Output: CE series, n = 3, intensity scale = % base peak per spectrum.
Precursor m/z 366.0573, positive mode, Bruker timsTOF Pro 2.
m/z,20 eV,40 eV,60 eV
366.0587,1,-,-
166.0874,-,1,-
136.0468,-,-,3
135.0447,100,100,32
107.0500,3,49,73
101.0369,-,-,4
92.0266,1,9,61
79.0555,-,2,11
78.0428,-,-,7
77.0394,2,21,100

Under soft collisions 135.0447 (C8H7O2+) leads; under hard collisions 77.0394 (C6H5+) leads.
ADDUCT: [M+H]+
FORMULA: C17H16ClNO4S
SMILES: COc1cccc(C(=O)N(C)C2CS(=O)(=O)c3ccc(Cl)cc32)c1
